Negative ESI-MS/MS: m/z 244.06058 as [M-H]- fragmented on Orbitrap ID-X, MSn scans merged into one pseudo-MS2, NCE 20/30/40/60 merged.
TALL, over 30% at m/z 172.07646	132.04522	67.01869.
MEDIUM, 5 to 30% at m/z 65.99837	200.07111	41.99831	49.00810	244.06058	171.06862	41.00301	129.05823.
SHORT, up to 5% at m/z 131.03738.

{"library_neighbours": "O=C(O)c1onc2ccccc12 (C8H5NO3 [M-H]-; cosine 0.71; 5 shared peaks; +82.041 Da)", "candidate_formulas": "C7H12N5O3P (+0.3 ppm), C14H12FNS (+1.7 ppm), C13H11NO4 (-3.9 ppm), C6H16FN3O2S2 (+4.3 ppm); 7 CHNOPSFCl formulas within 5 ppm", "formula": "C13H11NO4", "fragments": "200.07111 C12H10NO2-; 172.07646 C11H10NO-; 171.06862 C11H9NO-; 132.04522 C8H6NO-; 131.03738 C8H5NO-; 67.01869 C4H3O-; 49.00810 C4H-; 41.99831 CNO-", "smiles": "Cc1cccc(C(=O)O)c1NC(=O)c1ccco1"}
